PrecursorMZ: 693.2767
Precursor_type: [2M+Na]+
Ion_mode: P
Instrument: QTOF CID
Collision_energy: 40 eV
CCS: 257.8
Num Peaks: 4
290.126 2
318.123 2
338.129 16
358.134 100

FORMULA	C17H19F2N3O2
PRECURSOR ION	C34H38F4N6NaO4+
RDBE	9
